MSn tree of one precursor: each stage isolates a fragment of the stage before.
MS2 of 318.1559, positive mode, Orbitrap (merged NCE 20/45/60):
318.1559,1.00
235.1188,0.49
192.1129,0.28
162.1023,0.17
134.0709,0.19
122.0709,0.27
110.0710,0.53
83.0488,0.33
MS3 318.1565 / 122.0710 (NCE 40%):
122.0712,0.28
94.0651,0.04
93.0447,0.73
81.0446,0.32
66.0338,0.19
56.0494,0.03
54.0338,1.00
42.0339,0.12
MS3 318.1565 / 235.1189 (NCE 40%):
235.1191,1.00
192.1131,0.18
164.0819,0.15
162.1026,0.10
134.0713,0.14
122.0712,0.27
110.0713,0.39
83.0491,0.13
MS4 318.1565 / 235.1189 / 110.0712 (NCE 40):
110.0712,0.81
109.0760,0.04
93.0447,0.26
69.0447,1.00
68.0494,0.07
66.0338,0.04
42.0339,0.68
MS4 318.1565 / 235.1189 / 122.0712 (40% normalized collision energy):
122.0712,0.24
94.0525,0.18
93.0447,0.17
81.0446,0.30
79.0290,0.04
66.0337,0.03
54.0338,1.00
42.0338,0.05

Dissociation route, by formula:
C15H20N5O3+, minus C9H12N2O3 gives C6H8N3+
C15H20N5O3+, minus C4H5NO gives C11H15N4O2+, minus C6H7NO2 gives C5H8N3+
C15H20N5O3+, minus C4H5NO gives C11H15N4O2+, minus C5H7NO2 gives C6H8N3+
Q: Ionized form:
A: [M+H]+
Q: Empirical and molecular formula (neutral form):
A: C15H19N5O3
Q: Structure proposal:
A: Cc1nccc(NC2COCCC2NC(=O)c2cc(C)on2)n1
